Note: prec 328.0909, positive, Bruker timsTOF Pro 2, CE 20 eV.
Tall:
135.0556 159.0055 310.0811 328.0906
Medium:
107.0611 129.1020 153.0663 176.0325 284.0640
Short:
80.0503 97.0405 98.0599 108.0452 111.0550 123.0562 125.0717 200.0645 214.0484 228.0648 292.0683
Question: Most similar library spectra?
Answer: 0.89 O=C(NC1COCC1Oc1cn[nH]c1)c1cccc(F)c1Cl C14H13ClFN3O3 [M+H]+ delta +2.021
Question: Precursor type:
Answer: [M+H]+
Question: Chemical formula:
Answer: C14H12F3N3O3
Question: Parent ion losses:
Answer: H2O (water) to 310.0811
Question: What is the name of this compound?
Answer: 3,4,5-trifluoro-N-[(3S,4S)-4-(1H-pyrazol-4-yloxy)oxolan-3-yl]benzamide
Question: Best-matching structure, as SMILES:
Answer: n1cc(OC2COCC2NC(=O)c2cc(F)c(F)c(F)c2)c[nH]1
